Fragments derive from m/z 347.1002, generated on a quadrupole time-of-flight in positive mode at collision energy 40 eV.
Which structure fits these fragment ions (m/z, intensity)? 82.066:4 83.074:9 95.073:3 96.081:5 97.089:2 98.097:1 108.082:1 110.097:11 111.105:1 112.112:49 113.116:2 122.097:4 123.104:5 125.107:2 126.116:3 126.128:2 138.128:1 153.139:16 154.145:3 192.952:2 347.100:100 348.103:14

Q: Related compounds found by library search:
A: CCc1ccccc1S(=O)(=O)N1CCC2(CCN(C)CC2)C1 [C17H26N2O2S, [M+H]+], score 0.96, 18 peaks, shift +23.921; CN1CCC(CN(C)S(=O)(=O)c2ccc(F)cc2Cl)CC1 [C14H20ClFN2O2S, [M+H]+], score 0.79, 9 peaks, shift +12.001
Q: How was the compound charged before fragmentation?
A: [M+H]+
Q: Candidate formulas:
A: C15H20ClFN2O2S (+3.2 ppm), C16H21ClFO3P (+8.2 ppm), C9H23N4O4PS2 (+8.9 ppm); 100 CHNOPSFCl formulas within 10 ppm
Q: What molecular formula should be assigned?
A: C15H20ClFN2O2S
Q: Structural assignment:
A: CN1CCC2(CC1)CCN(S(=O)(=O)c1cc(F)cc(Cl)c1)C2
